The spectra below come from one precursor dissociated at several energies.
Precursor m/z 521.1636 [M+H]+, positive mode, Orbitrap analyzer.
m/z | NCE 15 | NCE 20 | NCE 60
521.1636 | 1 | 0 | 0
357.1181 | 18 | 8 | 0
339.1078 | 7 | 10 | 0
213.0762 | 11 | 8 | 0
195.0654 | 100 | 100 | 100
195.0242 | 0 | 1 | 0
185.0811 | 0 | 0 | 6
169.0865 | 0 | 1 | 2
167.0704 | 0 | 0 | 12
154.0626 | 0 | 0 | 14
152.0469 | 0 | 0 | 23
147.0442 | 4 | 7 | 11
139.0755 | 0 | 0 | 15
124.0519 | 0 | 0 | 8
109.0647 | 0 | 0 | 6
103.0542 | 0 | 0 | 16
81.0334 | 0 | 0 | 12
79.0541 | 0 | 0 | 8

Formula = C25H28O12
Smiles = OC1C(O)C(COC(=O)c2cc(OC)c(OC)c(OC)c2)OC(Oc2ccccc2C=CC(=O)O)C1O
